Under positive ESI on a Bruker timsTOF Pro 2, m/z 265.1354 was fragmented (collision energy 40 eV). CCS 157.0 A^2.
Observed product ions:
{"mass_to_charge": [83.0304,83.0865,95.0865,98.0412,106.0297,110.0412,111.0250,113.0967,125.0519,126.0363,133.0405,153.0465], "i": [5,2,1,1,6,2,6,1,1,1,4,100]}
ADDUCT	[M+H]+
NEUTRAL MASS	264.1274
PRECURSOR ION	C14H18FN2O2+
FRAGMENTS	153.0465 C7H6FN2O+
FORMULA	C14H17FN2O2
RDBE	7
GROUPS	benzene ring; aryl fluoride
SMILES	o1c(NC2(CCC)CCOC2)nc2c(F)cccc12
